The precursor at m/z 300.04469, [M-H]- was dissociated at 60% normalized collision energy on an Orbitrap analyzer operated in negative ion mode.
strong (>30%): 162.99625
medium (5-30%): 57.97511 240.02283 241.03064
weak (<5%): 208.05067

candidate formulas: C14H11N3O3S (-0.5 ppm), C15H4FN7 (+2.5 ppm), C11H9F2N3O5 (+3.1 ppm), C7H17ClN5O2PS (-3.1 ppm), C9H11F4N3O2S (+3.8 ppm); 27 CHNOPSFCl formulas within 5 ppm
formula: C14H11N3O3S
rdbe: 11
smiles: COc1ccc2nc(Sc3ncccc3C(=O)O)[nH]c2c1
